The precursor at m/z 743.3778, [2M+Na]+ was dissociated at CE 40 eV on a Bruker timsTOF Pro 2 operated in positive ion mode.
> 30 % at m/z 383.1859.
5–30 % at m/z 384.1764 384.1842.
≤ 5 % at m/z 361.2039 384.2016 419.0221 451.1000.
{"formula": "C22H24N4O"}
